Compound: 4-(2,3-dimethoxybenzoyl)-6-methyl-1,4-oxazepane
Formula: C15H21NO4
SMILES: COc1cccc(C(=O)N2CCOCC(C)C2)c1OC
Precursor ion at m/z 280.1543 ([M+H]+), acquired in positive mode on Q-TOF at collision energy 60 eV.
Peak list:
165.0553 69
150.0315 69
149.0240 91
122.0366 832
121.0290 999
120.0212 117
119.0133 85
107.0134 152
104.0263 62
94.0420 117
93.0337 106
92.0262 227
79.0551 30
77.0393 520
76.0314 60
66.0469 23
